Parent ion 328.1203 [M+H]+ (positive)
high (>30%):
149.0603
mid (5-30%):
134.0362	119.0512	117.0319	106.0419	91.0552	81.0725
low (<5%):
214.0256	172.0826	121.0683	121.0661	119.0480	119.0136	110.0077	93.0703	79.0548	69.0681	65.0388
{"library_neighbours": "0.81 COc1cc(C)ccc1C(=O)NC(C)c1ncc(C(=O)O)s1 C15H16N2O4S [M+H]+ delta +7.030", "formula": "C15H21NO5S", "fragments": "149.0603 C9H9O2+; 134.0362 C8H6O2+; 117.0319 C8H5O+; 106.0419 C7H6O+; 91.0552 C7H7+", "rdbe": "6", "smiles": "COC(=O)c1cccc(S(=O)(=O)NC2CCOC(C)C2)c1C", "instrument": "Bruker timsTOF Pro 2", "collision_energy": "40 eV", "ccs": "171.9"}
